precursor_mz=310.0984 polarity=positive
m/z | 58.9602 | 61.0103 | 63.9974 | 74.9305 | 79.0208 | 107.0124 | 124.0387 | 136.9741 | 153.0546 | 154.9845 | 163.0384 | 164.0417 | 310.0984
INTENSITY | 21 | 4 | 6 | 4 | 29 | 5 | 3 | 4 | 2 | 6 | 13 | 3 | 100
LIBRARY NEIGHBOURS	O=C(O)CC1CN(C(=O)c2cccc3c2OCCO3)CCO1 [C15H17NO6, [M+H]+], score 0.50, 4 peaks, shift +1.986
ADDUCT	[M+Na]+
NEUTRAL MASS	287.1092
CANDIDATE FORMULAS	C15H17N3OS (-0.2 ppm), C9H16F3N3O4 (-0.4 ppm), C7H19ClFN7S (-1.2 ppm), C10H20F2NO4P (-2.2 ppm); 12 CHNOPSFCl formulas within 5 ppm
FORMULA	C15H17N3OS
RDBE	9
SMILES	Cc1cc(SCC2CCCO2)nc(-c2ccccn2)n1
INSTRUMENT	Orbitrap ID-X
COLLISION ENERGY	NCE 20/45/60 merged
